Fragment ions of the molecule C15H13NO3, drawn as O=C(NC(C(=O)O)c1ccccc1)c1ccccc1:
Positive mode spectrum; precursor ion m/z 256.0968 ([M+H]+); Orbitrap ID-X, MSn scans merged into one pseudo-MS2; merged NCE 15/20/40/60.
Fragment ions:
50.0151	2
51.0229	73
53.0385	5
77.0385	73	C6H5+
79.0541	14	C6H7+
95.0490	35
105.0333	100	C7H5O+
106.0649	37	C7H8N+
135.0438	2	C8H7O2+
210.0915	17	C14H12NO+
256.0972	3	C15H14NO3+
